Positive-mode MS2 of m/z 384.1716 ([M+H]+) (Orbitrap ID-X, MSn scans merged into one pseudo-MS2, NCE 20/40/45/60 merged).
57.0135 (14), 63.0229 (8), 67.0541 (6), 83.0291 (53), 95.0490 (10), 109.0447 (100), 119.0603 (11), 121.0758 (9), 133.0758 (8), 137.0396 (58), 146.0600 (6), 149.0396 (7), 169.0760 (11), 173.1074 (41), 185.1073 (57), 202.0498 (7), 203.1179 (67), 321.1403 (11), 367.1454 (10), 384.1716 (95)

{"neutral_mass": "383.1645", "formula": "C21H22FN3O3", "smiles": "NC(=O)C1CCN(c2ccccc2NC(=O)C2Cc3cc(F)ccc3O2)CC1"}
